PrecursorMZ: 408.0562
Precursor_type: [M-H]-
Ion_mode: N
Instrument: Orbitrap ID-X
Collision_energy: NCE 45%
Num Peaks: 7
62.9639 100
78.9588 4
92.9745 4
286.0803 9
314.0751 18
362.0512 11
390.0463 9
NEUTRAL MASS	409.0651
FORMULA	C14H15F3N3O6P
FRAGMENTS	390.0463 C14H12F3N3O5P-, 362.0512 C13H12F3N3O4P-, 314.0751 C13H11F3N3O3-, 286.0803 C12H11F3N3O2-, 62.9639 O2P-
DIAGNOSTIC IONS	78.9588 = metaphosphate
RDBE	8
GROUPS	aniline nitrogen, benzene ring, morpholine, trifluoromethyl
SMILES	O=c1[nH]c2cc(C(F)(F)F)c(N3CCOCC3)cc2n(CP(=O)(O)O)c1=O
NAME	Fanapanel
